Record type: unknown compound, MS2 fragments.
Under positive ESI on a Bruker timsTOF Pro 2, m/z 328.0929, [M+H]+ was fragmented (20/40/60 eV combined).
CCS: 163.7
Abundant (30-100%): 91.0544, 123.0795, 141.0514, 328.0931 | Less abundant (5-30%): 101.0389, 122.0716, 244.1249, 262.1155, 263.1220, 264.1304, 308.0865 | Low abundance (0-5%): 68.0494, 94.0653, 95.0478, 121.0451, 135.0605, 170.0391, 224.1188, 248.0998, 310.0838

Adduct [M+H]+ -> M = 328.0929 - 1.0073 = 327.0856 Da
formula_candidates=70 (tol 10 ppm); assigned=C14H15F2N3O2S; error=+1.0 ppm; rdbe=8
Fragment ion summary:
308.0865 C14H15FN3O2S+, loss of hydrogen fluoride (FH)
141.0514 C8H7F2+, loss of C6H9N3O2S
122.0716 C6H8N3+, loss of C8H8F2O2S
101.0389 C8H5+, loss of C6H11F2N3O2S
91.0544 C7H7+, loss of C7H9F2N3O2S; benzyl/tropylium
Q: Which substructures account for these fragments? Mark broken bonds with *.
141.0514 *Cc1ccc(C(F)F)cc1
122.0716 *Cc1nc(C2CC2)n[nH]1
91.0544 *Cc1ccc(*)cc1
Verdict: c1cc(C(F)F)ccc1CS(=O)(=O)Cc1nc(C2CC2)n[nH]1 (formula C14H15F2N3O2S).
